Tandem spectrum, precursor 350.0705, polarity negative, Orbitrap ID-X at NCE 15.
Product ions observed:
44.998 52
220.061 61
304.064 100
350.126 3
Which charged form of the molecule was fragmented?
[M+HCOO]-
MolecularFormula:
C15H15NO4S
Note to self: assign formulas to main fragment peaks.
304.064 C15H14NO4S-, 220.061 C11H10NO4-, 44.998 CHO2-
Functional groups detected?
amide; alcohol; benzene ring; thiophene
Assigned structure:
CC(O)(CNC(=O)c1ccc2c(c1)OCO2)c1cccs1
